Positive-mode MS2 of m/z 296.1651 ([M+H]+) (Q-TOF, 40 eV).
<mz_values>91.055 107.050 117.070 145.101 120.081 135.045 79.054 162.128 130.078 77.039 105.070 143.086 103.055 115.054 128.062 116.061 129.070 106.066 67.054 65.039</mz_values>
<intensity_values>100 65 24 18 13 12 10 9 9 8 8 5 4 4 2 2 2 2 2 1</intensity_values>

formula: C19H21NO2
groups: amide; phenol; benzene ring
smiles: O=C(Cc1ccccc1O)NC(Cc1ccccc1)C1CC1
